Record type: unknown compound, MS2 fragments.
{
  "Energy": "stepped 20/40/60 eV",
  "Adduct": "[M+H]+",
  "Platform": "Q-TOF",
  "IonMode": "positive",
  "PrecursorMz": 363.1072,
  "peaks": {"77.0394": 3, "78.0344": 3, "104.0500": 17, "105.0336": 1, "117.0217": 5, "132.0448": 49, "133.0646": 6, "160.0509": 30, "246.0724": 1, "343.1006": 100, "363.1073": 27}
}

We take [M+H]+, so the intact neutral weighs 363.1072 - 1.0073 = 362.0999 Da.
Mass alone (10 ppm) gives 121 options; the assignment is C17H13F3N4O2, error +2.4 ppm, RDBE 12.
Diagnostic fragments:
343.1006 C17H13F2N4O2+, loss of hydrogen fluoride (FH)
160.0509 C8H6N3O+, loss of C9H8F3NO
132.0448 C8H6NO+, loss of C9H8F3N3O
104.0500 C7H6N+, loss of C10H8F3N3O2
Verdict: Cn1nnc2cc(C(=O)N3CCOc4ccc(C(F)(F)F)cc43)ccc21 (formula C17H13F3N4O2).
